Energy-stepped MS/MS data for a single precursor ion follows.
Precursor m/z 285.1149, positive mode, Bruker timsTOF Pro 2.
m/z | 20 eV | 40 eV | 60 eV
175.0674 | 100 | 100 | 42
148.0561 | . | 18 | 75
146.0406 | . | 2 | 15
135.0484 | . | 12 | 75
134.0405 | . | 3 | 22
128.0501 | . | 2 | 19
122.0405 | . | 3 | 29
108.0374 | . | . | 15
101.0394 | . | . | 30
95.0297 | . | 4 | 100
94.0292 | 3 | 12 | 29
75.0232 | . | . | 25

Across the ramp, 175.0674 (C10H8FN2+) is the base peak at the low end and 95.0297 (C6H4F+) at the high end.
Question: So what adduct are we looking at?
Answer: [M+H]+
Question: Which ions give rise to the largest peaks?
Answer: 175.0674 C10H8FN2+; 146.0406 C9H5FN+; 95.0297 C6H4F+; 94.0292 C5H4NO+; 75.0232 C6H3+
Question: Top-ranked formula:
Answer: C15H13FN4O
Question: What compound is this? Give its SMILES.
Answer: O=C(NCc1ccn(-c2ccc(F)cc2)n1)c1ccc[nH]1
Question: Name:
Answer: N-{[1-(4-fluorophenyl)-1H-pyrazol-3-yl]methyl}-1H-pyrrole-2-carboxamide
